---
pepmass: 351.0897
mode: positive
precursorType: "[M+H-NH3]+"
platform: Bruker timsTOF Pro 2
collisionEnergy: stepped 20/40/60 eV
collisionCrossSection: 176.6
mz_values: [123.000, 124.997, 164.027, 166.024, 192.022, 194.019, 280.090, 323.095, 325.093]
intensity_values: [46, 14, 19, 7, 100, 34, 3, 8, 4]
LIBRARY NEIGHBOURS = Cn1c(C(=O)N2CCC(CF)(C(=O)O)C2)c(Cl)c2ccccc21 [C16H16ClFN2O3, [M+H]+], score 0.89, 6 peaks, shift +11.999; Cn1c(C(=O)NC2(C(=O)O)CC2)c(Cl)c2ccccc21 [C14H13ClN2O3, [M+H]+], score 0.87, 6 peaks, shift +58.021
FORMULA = C20H18ClN3O2
SMILES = Cn1c(C(=O)N2Cc3ccccc3CC2C(N)=O)c(Cl)c2ccccc21
